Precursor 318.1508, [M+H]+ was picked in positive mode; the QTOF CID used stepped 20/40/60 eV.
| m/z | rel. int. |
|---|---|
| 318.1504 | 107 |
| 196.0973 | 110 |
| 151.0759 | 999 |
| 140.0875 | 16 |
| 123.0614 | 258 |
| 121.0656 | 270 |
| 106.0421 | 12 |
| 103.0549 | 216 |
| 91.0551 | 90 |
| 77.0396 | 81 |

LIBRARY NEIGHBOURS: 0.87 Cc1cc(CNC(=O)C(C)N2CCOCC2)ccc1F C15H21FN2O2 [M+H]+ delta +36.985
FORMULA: C18H20FNO3
GROUPS: amide; methoxy; benzene ring; aryl fluoride
SMILES: COc1ccc(CC(=O)NC(C)c2cccc(F)c2)c(OC)c1
